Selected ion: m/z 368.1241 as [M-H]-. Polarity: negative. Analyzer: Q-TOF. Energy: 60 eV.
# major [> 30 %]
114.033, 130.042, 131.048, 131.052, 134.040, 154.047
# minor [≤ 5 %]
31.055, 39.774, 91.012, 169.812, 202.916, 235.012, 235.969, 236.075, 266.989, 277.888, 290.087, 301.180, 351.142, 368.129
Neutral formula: C17H18F3N3O3
Peak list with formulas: 290.087 C15H12F2N2O2-, 154.047 C8H6F2N-, 134.040 C8H5FN-, 91.012 C2HF2N2-, 31.055 C2H7-
Detected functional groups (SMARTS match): urea; benzene ring; aryl fluoride
Give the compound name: 1-[2,2-difluoro-2-(3-fluorophenyl)ethyl]-3-[5-(oxan-4-yl)-1,2-oxazol-3-yl]urea
2D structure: O=C(NCC(F)(F)c1cccc(F)c1)Nc1cc(C2CCOCC2)on1
